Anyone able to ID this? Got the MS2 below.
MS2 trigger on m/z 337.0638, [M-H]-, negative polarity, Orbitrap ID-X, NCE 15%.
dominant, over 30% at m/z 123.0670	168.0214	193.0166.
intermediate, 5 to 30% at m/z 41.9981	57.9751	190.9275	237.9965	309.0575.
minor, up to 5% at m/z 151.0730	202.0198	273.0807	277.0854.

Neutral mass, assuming [M-H]-: 337.0638 + 1.0073 = 338.0711 Da.
Taking C13H15ClN6OS from the 55 candidates at 5 ppm (-1.7 ppm error, RDBE 9).
With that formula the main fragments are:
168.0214 C8H7ClNO-, loss of C5H7N5S
57.9751 CNS-, loss of C12H14ClN5O
41.9981 CNO-, loss of C12H14ClN5S; cyanate
Substructures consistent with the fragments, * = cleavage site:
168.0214 *NC(=O)c1ccc(C)cc1Cl
Solution: 2-chloro-4-methyl-N-[(2-propyl-2H-tetrazol-5-yl)carbamothioyl]benzamide (C13H15ClN6OS), SMILES CCCn1nnc(NC(=S)NC(=O)c2ccc(C)cc2Cl)n1.
